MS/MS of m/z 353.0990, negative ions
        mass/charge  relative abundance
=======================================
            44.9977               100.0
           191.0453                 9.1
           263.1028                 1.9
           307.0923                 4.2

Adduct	[M+HCOO]-
Formula	C14H16N2O6
Precursor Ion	C15H17N2O8-
Fragments	307.0923 C14H15N2O6-, 191.0453 C9H7N2O3-, 44.9977 CHO2-
Groups	carboxylic acid, lactam, methoxy, pyridine
Smiles	COc1c2n(cc(C(=O)O)c1=O)CC1OCCC(C)N1C2=O
Instrument	Orbitrap ID-X
Collision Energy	NCE 20
